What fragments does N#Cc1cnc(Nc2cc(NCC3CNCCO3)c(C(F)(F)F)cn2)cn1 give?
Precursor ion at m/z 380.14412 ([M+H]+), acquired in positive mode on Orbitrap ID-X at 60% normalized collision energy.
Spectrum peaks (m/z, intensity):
56.04924	100	C3H6N+
58.06488	10	C3H8N+
70.06481	17	C4H8N+
74.05971	8	C3H8NO+
86.05967	32	C4H8NO+
156.05539	7
181.05074	9	C10H5N4+
201.05714	14
228.06827	9	C11H7FN5+
235.07317	7
251.06796	8
255.07914	49	C12H8FN6+
